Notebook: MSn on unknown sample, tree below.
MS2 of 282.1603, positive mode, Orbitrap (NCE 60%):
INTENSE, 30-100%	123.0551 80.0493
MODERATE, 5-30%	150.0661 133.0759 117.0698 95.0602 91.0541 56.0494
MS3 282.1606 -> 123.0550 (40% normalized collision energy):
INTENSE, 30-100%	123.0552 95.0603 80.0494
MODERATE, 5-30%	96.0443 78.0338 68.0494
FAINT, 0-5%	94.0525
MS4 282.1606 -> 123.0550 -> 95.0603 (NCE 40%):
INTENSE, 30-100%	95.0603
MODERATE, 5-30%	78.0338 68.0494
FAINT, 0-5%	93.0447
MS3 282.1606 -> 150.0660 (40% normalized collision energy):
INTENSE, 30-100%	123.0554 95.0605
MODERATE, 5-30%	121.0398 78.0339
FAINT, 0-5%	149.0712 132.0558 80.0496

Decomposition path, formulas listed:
C17H20N3O+ -(C11H13N)-> C6H7N2O+ -(CO)-> C5H7N2+
C17H20N3O+ -(C10H12)-> C7H8N3O+
1. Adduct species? [M+H]+
2. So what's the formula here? C17H19N3O
3. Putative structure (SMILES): NC(=O)c1cnccc1N1CCC(c2ccccc2)CC1
